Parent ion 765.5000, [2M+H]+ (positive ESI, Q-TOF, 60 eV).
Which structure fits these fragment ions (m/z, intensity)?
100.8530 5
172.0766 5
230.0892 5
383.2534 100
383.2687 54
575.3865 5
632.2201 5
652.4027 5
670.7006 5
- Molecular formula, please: C21H30N6O
- Proposed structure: n1cc(CNC(=O)NC2CCN(CC3CC3)CC2)ccc1-n1nc(C)cc1C
